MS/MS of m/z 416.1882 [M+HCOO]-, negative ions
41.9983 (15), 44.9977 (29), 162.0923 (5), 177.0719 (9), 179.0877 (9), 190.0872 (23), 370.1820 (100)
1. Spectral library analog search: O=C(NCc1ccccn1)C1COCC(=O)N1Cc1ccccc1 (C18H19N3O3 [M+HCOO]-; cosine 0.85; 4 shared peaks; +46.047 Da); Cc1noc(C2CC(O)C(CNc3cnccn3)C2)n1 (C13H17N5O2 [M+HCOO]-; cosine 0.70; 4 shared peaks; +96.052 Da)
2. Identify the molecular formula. C22H26FNO3
3. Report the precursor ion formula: C23H27FNO5-
4. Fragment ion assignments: 370.1820 C22H25FNO3-; 190.0872 C11H12NO2-; 179.0877 C11H12FO-; 177.0719 C11H10FO-; 41.9983 CNO-
5. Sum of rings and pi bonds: 10
6. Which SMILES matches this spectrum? C1(C(=O)NCC(O)c2cc(C)cc(C)c2)(c2ccc(F)cc2)CCOCC1
7. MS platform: Orbitrap ID-X, MSn scans merged into one pseudo-MS2
8. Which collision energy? stepped or merged NCE 15/20/40/60
